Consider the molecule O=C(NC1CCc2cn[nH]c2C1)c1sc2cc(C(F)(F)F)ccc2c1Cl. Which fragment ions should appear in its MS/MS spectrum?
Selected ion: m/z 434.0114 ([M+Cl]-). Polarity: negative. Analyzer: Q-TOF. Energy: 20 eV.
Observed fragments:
#peak_mz,Height [%],assignment
89.0259,4,C6H3N-
162.0669,100,C8H8N3O-
234.9625,18,
234.9802,4,
398.0348,44,C17H12ClF3N3OS-
CCS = 266.4
